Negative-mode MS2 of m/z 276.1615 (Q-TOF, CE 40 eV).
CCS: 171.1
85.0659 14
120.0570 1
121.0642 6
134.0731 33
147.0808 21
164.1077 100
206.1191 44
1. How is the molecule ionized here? [M-H]-
2. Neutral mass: 277.1678
3. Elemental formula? C16H23NO3
4. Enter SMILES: Cc1cc(CCNC(=O)CC2(O)CCC2)cc(C)c1O
